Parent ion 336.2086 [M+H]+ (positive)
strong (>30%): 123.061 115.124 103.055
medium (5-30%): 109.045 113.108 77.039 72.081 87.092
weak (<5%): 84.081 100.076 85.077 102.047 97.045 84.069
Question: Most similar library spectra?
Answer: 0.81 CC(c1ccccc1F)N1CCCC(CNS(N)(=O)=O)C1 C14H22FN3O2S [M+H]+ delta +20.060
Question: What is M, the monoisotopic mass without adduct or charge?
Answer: 335.2009
Question: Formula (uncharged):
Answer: C18H26FN3O2
Question: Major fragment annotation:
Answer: 123.061 C8H8F+; 115.124 C6H15N2+; 109.045 C7H6F+
Question: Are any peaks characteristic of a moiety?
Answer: 109.045 = fluorobenzyl
Question: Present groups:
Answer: amide, tertiary amine, benzene ring, piperazine, aryl fluoride
Question: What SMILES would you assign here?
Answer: CCN1CCN(C(=O)CNC(=O)CC(C)c2ccccc2F)CC1
Question: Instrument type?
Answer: Bruker timsTOF Pro 2
Question: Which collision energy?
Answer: 60 eV
Question: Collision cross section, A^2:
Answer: 172.1
